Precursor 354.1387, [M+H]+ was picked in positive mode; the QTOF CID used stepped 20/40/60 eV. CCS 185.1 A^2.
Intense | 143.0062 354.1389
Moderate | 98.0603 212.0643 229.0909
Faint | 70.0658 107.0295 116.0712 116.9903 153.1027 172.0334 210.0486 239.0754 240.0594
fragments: 229.0909 C11H15ClFN2+, 212.0643 C11H12ClFN+, 143.0062 C7H5ClF+, 107.0295 C7H4F+, 98.0603 C5H8NO+
formula: C17H21ClFN3O2
rdbe: 8
smiles: O=C1CCCC(C(=O)NC2CCN(Cc3cc(F)ccc3Cl)C2)N1
